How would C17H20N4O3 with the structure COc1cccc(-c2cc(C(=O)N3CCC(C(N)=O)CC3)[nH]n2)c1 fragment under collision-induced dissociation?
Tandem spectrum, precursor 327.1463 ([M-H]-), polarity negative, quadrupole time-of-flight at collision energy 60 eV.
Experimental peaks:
30-100% at m/z 118.0303 [C7H4NO-].
5-30% at m/z 65.0144 [C3HN2-], 90.0347 [C6H4N-], 130.0535 [C8H6N2-], 143.0246, 158.0487 [C9H6N2O-].
0-5% at m/z 129.0350, 143.0509, 159.0560 [C9H7N2O-], 173.0703 [C10H9N2O-].
